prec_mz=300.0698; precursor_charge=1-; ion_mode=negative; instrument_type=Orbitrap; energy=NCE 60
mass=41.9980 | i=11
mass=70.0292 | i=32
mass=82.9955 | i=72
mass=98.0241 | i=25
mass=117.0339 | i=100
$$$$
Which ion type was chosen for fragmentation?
[M-H]-
What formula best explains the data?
C16H15NO3S
Note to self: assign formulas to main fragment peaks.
117.0339 C8H5O-, 82.9955 C4H3S-, 70.0292 C3H4NO-
Annotation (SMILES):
CC(O)(CNC(=O)c1cc2ccccc2o1)c1cccs1
